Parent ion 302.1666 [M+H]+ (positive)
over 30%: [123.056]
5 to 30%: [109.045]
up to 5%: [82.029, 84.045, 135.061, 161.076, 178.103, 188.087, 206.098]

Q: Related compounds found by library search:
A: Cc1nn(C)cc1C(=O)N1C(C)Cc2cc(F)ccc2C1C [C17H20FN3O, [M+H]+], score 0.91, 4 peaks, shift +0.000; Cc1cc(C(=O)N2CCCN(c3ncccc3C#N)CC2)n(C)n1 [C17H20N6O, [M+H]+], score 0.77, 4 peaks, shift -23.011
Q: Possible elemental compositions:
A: C17H20FN3O (+0.9 ppm), C7H21F2N9S (-5.1 ppm), C16H25ClFNO (-5.1 ppm), C9H19N9O3 (-5.9 ppm), C13H26ClF2NO2 (-8.9 ppm); 21 CHNOPSFCl formulas within 10 ppm
Q: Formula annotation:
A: C17H20FN3O
Q: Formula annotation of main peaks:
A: 135.061 C9H8F+; 123.056 C6H7N2O+; 109.045 C7H6F+
Q: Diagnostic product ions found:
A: 109.045 = fluorobenzyl
Q: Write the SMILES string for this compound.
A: Cc1c(C(=O)N2CCCC2Cc2cccc(F)c2)cnn1C
Q: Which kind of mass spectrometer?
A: Bruker timsTOF Pro 2
Q: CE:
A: 40 eV
Q: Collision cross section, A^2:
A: 167.5
